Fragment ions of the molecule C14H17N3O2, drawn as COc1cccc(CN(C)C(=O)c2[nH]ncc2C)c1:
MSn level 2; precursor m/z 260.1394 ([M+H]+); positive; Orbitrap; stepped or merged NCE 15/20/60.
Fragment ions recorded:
[65.0387 6] [C5H5+] [77.0388 3] [C6H5+] [78.0466 5] [C6H6+] [91.0545 43] [C7H7+]
[95.0495 9] [C6H7O+] [106.0417 4] [C7H6O+] [121.0648 100] [C8H9O+] [203.1181 3]
[260.1399 8] [C14H18N3O2+]
